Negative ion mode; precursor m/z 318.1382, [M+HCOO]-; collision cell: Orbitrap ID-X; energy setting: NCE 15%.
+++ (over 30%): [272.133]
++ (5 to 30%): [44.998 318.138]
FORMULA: C11H17F2N5O
FRAGMENTS: 272.133 C11H16F2N5O-
NEUTRAL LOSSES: CH2O2 (formic acid from the adduct) to 272.133
SMILES: Cn1nncc1CNC(=O)NC1CCC(F)(F)CC1
NAME: 1-(4,4-difluorocyclohexyl)-3-[(1-methyl-1H-1,2,3-triazol-5-yl)methyl]urea
